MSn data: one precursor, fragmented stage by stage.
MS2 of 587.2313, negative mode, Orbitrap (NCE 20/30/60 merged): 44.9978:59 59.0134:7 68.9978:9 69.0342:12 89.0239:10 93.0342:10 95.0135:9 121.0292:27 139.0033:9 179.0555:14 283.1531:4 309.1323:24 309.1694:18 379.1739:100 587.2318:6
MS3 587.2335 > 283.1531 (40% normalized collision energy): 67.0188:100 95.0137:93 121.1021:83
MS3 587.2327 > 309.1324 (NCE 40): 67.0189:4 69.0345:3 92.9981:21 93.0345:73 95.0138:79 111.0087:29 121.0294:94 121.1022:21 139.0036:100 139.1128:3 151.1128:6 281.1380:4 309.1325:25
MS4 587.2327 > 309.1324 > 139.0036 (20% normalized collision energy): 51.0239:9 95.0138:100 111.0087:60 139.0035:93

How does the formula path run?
C27H39O14- -(C12H16O9)-> C15H23O5-
C27H39O14- -(C11H18O8)-> C16H21O6- -(C10H18O2)-> C6H3O4-
- Which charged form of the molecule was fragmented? [M+HCOO]-
- What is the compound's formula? C26H38O12
- Write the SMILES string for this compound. CC=C1C(OC2OC(CO)C(O)C(O)C2O)OC=C2C(=O)OC3CC(C(C)CO)C(COC(=O)CC21)C3C
- Which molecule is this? Jasminin
- Genus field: Jasminum
